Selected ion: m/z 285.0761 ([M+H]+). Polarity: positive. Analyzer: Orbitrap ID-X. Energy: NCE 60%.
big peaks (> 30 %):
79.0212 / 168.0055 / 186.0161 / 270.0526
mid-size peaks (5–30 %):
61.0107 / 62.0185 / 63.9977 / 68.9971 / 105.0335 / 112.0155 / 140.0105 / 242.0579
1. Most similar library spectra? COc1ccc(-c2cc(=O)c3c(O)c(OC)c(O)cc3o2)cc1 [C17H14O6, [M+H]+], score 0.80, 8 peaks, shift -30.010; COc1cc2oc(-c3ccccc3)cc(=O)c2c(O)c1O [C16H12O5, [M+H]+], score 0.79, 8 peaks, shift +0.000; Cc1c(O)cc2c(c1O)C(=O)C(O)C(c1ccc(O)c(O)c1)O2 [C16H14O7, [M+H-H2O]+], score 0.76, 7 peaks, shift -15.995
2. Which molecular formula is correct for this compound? C16H12O5
3. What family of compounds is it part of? O-methylated flavonoids
4. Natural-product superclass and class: Shikimates and Phenylpropanoids / Flavonoids / Flavones
5. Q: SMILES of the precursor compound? COc1c(O)cc2oc(-c3ccccc3)cc(=O)c2c1O
6. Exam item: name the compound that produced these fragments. Oroxylin A
7. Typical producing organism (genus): Scutellaria
